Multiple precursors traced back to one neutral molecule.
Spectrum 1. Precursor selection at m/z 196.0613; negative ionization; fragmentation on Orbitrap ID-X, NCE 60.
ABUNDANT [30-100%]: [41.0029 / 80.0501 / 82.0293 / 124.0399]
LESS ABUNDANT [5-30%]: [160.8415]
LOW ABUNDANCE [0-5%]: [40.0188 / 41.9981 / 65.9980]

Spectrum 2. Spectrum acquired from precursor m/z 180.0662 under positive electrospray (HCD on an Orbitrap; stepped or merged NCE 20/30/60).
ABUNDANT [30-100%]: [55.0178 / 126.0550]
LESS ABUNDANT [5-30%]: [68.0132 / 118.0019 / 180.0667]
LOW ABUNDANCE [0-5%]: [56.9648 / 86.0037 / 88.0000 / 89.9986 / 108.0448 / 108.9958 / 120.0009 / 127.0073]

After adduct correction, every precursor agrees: 197.0686 from 196.0613 as [M-H]-, 197.0695 from 180.0662 as [M+H-H2O]+.
Formula	C9H11NO4
Fragments	from the [M-H]- precursor, 124.0399 C6H6NO2-; 82.0293 C4H4NO-; 80.0501 C5H6N-; 41.0029 C2HO-
Class	Organoheterocyclic compounds / Pyridines and derivatives
Smiles	c1(O)cc(C)n(CCC(=O)O)c(=O)c1
